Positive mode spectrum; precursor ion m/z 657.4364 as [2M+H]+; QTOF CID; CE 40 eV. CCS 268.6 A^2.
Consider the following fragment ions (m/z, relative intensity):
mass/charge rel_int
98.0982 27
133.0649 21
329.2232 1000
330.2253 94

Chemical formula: C20H28N2O2. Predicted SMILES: C1=CC(CC(=O)NCc2ccc(OC3CCN(C)CC3)cc2)CC1.
